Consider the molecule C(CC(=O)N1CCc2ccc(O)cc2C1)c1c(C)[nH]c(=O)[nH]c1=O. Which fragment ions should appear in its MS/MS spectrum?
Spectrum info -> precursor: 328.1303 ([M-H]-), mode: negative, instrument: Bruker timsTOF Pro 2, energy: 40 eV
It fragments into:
125.0354 44
132.0465 19
138.0439 9
146.0615 98
148.0771 97
190.0879 100
202.0873 42
244.0978 86
CCS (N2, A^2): 166.6
